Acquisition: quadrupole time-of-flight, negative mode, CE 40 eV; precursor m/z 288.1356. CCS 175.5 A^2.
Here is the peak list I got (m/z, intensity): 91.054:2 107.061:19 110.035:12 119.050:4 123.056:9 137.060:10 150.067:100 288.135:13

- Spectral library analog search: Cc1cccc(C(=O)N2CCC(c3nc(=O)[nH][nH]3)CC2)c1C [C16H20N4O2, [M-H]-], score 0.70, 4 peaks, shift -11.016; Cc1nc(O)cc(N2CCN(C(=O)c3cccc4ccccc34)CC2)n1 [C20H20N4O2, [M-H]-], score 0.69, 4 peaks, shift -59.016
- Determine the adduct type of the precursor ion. [M-H]-
- Formula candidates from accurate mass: C15H19N3O3 (+0.8 ppm), C12H20FN3O4 (-3.1 ppm), C15H19F4N (-8.6 ppm); 19 CHNOPSFCl formulas within 10 ppm
- Identify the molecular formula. C15H19N3O3
- Which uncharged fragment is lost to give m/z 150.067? C8H10O2
- SMILES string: O=C(NC1C2CCC(C2)C1C(=O)O)c1cnn(C2CC2)c1
- Identified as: rac-(1R,2S,3R,4S)-3-(1-cyclopropyl-1H-pyrazole-4-amido)bicyclo[2.2.1]heptane-2-carboxylic acid
